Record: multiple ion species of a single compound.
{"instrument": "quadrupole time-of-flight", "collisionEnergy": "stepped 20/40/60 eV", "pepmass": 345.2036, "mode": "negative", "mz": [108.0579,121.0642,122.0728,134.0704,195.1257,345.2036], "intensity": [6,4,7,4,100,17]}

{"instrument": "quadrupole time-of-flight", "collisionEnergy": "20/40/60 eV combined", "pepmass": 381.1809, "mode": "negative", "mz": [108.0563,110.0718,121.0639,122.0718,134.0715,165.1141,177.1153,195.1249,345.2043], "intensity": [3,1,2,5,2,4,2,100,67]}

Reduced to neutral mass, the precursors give 346.2109 from 345.2036 as [M-H]-; 346.2115 from 381.1809 as [M+Cl]-.
{"formula": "C17H26N6O2", "fragments": "from the [M+Cl]- precursor, 345.2043 C17H25N6O2-, 195.1249 C9H15N4O-, 165.1141 C8H13N4-, 122.0718 C6H8N3-, 108.0563 C5H6N3-", "smiles": "Cc1n[nH]c(C2CCOC2CN(C)C(=O)Cc2c(C)nn(C)c2C)n1"}
